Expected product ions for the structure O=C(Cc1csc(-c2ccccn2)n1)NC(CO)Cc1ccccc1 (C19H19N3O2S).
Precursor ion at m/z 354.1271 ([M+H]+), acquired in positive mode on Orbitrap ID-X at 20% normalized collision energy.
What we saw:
m/z|Height
354.1272|9
336.1166|100
221.0381|16
203.0275|3
202.0435|14
175.0327|2
134.0964|4
117.0698|6
91.0542|3
